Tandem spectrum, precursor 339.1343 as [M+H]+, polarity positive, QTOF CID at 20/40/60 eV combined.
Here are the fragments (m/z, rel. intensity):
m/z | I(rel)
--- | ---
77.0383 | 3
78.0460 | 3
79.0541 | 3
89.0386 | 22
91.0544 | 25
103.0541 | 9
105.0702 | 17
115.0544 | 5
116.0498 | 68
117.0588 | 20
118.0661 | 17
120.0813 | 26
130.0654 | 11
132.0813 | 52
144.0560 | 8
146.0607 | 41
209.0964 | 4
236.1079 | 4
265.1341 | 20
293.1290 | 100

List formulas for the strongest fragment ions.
293.1290 C18H17N2O2+, 146.0607 C9H8NO+, 132.0813 C9H10N+, 120.0813 C8H10N+, 116.0498 C8H6N+
Name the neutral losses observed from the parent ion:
CH2O2 (formic acid (or H2O + CO)) to 293.1290
What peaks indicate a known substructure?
120.0813 = phenylalanine immonium; 91.0544 = benzyl/tropylium
Which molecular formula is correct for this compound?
C19H18N2O4
Functional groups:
carboxylic acid; amide; nitrile; benzene ring
Tentative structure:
N#CCc1ccc(OCC(=O)NC(Cc2ccccc2)C(=O)O)cc1
Exam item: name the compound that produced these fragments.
2-{2-[4-(cyanomethyl)phenoxy]acetamido}-3-phenylpropanoic acid
